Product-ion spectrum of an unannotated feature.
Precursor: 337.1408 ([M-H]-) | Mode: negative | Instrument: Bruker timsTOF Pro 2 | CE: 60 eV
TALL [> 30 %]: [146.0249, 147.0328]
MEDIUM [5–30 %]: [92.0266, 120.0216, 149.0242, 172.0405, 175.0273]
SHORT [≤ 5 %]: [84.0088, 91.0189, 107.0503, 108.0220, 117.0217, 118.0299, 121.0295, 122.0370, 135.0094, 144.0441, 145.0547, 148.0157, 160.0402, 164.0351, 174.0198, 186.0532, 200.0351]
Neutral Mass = 338.1478
Precursor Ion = C16H21N2O6-
Fragments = 147.0328 C8H5NO2-, 146.0249 C8H4NO2-, 92.0266 C6H4O-
Formula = C16H22N2O6
Rdbe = 7
Groups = carboxylic acid, amide, alcohol, methoxy, tertiary amine, benzene ring, pyrrolidine
Smiles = COc1ccc(C(=O)N2CC(O)C(N(C)CC(=O)O)C2)c(OC)c1
